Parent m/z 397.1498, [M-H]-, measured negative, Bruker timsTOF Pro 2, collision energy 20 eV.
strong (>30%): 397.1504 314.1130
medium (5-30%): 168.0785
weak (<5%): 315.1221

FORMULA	C18H21F3N4O3
PRECURSOR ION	C18H20F3N4O3-
SMILES	O=C(CN1CCN(C(=O)c2ccccc2C(F)(F)F)CC1)NC(=O)NC1CC1
